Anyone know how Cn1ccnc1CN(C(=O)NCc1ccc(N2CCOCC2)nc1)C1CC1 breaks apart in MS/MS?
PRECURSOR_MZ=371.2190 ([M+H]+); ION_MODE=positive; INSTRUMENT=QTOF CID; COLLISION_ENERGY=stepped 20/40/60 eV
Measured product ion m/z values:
ProductMz: 85.0521 95.0607 106.0652 132.0690 152.1185 177.1026 371.2190
norm. int.: 3 38 5 8 20 100 6
Collision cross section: 197.6
